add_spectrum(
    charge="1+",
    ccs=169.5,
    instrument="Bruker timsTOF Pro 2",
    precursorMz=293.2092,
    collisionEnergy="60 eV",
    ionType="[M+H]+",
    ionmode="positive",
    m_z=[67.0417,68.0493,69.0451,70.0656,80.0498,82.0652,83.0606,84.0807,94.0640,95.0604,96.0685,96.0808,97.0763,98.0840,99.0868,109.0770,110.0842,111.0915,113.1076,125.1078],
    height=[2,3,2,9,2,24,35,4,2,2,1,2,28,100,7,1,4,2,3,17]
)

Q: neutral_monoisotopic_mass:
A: 292.2012
Q: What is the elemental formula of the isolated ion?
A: C14H25N6O+
Q: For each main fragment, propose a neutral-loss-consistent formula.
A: 125.1078 C7H13N2+, 98.0840 C5H10N2+, 97.0763 C5H9N2+, 83.0606 C4H7N2+, 82.0652 C5H8N+
Q: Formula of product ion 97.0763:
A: C5H9N2+
Q: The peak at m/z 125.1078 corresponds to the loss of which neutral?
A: C7H12N4O
Q: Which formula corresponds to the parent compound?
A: C14H24N6O
Q: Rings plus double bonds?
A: 6
Q: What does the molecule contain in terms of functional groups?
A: amide; tertiary amine; piperazine
Q: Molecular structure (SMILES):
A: CC(C(=O)NC1CC1)N1CCN(Cc2ncnn2C)CC1
